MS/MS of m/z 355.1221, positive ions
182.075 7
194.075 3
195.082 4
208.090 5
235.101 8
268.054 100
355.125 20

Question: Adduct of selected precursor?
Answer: [M+H]+
Question: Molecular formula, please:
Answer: C18H18N4O2S
Question: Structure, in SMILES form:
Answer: C(=S)(NC(=O)C(C)C)Nc1ccc(-c2nc3ncccc3o2)cc1C
Question: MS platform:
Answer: Orbitrap ID-X
Question: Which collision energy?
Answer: NCE 45%
